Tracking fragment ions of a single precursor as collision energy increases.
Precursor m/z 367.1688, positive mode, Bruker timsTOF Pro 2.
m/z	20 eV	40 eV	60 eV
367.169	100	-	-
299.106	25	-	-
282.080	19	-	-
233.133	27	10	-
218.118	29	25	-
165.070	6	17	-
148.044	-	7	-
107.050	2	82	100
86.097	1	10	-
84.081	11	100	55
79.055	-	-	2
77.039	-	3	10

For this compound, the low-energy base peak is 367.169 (C18H27N2O4S+) and the high-energy base peak is 107.050 (C7H7O+).
- Precursor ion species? [M+H]+
- Determine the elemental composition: C18H26N2O4S
- Candidate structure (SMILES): O=C(Cc1ccc(O)cc1)N1CCCC(S(=O)(=O)NC2CCCC2)C1
